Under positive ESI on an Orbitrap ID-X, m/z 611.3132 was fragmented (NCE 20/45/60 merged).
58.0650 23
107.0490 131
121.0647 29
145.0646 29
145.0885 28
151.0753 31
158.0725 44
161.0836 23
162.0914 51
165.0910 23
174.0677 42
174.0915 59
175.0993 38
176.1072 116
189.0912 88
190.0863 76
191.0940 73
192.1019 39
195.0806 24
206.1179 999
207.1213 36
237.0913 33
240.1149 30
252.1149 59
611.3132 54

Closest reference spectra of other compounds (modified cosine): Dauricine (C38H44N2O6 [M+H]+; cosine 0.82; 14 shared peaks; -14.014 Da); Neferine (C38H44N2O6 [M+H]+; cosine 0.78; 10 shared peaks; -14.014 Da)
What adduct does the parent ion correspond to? [M+H]+
What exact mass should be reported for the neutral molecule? 610.3043
Q: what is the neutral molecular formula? C37H42N2O6
Assigned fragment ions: 206.1179 C12H16NO2+, 190.0863 C11H12NO2+, 189.0912 C12H13O2+, 176.1072 C11H14NO+, 107.0490 C7H7O+
Are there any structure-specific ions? 107.0490 = hydroxybenzyl
Which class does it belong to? Isoquinolines and derivatives / Benzylisoquinolines
Structure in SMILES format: COc1cc2c(cc1OC)C(Cc1ccc(O)c(Oc3cc4c(cc3OC)CCN(C)C4Cc3ccc(O)cc3)c1)N(C)CC2
Proposed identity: Liensinine
source_family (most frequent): Nelumbonaceae
